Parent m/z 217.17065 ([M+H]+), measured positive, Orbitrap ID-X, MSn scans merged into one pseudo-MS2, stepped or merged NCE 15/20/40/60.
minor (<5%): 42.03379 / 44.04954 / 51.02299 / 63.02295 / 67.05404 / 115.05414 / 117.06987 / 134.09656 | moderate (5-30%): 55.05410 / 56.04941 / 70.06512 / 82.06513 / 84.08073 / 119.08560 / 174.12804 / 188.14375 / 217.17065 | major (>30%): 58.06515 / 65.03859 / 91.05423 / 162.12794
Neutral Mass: 216.1626
Fragments: 162.12794 C11H16N+, 91.05423 C7H7+, 58.06515 C3H8N+
Diagnostic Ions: 91.05423 = benzyl/tropylium, 84.08073 = tetrahydropyridinium (piperidine type)
Formula: C14H20N2
Rdbe: 6
Groups: secondary amine, benzene ring, piperidine
Smiles: c1ccc(C2CC2NC2CCNCC2)cc1
Name: GSK-LSD1
